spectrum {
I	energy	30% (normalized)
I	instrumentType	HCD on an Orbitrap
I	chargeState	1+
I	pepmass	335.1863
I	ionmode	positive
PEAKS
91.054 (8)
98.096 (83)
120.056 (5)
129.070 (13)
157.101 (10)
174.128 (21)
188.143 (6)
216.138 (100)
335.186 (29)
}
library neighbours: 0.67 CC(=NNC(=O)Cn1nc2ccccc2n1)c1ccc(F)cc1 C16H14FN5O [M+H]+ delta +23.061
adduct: [M+H]+
candidate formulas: C16H27FO6 (-0.4 ppm), C20H22N4O (-1.0 ppm), C14H27ClF4N2 (-2.6 ppm), C17H31FOS2 (-3.0 ppm); 16 CHNOPSFCl formulas within 5 ppm
formula: C20H22N4O
precursor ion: C20H23N4O+
diagnostic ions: 91.054 = benzyl/tropylium
smiles: O=C(Cn1nnc2ccccc21)N1CCCCCC1c1ccccc1
